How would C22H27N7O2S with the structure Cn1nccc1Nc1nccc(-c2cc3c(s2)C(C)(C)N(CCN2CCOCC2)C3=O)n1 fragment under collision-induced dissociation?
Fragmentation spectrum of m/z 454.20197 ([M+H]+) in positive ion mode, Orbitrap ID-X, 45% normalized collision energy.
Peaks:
mass = [367.13446, 339.10278, 324.09280, 323.10794, 114.09112]
I = [100, 7, 12, 19, 5]
label = ["C18H19N6OS+", "C16H15N6OS+", "C16H14N5OS+", "C16H15N6S+", "C6H12NO+"]
